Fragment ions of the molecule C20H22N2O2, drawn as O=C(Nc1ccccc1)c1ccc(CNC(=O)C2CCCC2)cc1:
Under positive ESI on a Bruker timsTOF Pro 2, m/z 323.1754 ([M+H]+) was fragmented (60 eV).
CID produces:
large at m/z 89.039 90.047 118.042.
medium at m/z 69.070 77.039 105.034 106.066 134.060 155.085 167.073 180.081 182.097.
small at m/z 79.055 104.049 107.049 116.050 165.070 181.088.
